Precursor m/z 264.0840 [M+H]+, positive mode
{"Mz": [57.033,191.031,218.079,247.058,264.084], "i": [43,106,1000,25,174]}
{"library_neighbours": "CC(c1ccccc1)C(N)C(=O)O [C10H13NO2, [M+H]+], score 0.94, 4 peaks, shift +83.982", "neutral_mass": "263.0769", "formula": "C11H12F3NO3", "fragments": "218.079 C10H11F3NO+; 57.033 C3H5O+", "neutral_losses": "CH2O2 (formic acid (or H2O + CO)) to 218.079", "smiles": "c1cc(CC(C)(N)C(=O)O)ccc1OC(F)(F)F", "instrument": "Orbitrap ID-X", "collision_energy": "20% (normalized)"}
